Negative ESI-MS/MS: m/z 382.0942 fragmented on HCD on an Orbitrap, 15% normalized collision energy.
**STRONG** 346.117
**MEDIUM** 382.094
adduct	[M+Cl]-
formula	C18H16F3N3O
rdbe	11
smiles	Cc1cc(C)cc(NC(=O)Cn2c(C(F)(F)F)nc3ccccc32)c1
